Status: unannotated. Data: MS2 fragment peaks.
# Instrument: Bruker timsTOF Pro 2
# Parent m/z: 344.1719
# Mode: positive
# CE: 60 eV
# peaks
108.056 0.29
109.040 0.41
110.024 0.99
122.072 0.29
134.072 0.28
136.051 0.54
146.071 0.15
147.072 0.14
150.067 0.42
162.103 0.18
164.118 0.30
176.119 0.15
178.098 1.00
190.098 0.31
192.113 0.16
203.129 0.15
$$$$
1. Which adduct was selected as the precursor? [M+H]+
2. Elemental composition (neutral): C17H21N5O3
3. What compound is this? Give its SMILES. Cc1cc(C(=O)N2CCOC(c3ccnc(N4CCCC4)n3)C2)no1
